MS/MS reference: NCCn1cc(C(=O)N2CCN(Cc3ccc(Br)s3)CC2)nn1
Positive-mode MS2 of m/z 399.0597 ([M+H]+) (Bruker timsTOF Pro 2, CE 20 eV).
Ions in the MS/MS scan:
mass/charge    Relative
    111.056           3
    174.922         100
    223.131           6
    284.969           3
    319.135          13
    399.060          21
Collision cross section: 191.8
